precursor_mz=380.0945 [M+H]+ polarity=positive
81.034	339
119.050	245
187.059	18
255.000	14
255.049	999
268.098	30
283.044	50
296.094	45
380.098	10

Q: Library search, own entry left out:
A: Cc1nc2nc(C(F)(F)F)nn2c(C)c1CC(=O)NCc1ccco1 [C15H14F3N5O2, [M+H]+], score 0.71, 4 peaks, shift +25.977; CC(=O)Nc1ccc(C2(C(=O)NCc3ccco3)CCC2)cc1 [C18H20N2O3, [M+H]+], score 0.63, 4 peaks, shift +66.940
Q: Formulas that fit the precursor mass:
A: C11H15F2N7O4S (-0.5 ppm), C21H17NO4S (-1.6 ppm), C11H23FNO8PS (+1.6 ppm), C15H20Cl2FN3O3 (+1.7 ppm), C21H14FNO5 (+4.3 ppm); 74 CHNOPSFCl formulas within 5 ppm
Q: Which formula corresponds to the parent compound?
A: C21H17NO4S
Q: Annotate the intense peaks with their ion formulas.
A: 119.050 C8H7O+, 81.034 C5H5O+
Q: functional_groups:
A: lactam, ketone, benzene ring, furan, thiophene
Q: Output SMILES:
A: Cc1ccc(C(O)=C2C(=O)C(=O)N(Cc3ccco3)C2c2cccs2)cc1
Q: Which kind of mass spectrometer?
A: Orbitrap ID-X
Q: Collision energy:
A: NCE 20%
